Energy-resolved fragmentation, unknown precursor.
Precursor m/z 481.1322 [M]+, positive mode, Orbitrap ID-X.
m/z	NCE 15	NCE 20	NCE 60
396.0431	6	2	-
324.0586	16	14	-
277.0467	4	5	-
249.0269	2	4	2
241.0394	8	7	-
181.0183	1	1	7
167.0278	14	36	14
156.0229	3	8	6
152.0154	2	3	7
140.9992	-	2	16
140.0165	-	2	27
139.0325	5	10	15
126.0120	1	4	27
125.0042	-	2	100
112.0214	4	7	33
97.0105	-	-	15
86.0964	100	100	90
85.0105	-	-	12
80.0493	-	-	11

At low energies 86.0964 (C5H12N+) dominates the spectrum; 125.0042 (C4H3N3S+) does so at high energies.
Q: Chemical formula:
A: C19H25N6O5S2+
Q: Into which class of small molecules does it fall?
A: Organoheterocyclic compounds > Lactams > Beta lactams
Q: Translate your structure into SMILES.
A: CON=C(C(=O)NC1C(=O)N2C(C(=O)O)=C(C[N+]3(C)CCCC3)CSC12)c1csc(N)n1
Q: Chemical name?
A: cefepime
